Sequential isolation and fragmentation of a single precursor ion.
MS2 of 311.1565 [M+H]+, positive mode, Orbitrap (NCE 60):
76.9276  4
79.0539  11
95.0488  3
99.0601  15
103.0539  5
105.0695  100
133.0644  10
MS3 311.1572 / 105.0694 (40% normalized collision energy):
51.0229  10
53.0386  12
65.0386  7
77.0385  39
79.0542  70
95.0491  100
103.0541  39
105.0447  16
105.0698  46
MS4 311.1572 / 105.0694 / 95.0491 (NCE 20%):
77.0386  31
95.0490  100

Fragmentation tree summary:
C16H21F2N2O2+, minus C8H12F2N2O2 gives C8H9+
Which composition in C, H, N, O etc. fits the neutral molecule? C16H20F2N2O2. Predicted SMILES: O=C(NCc1ccc2c(c1)COC2)NC1CCC(F)(F)CC1.
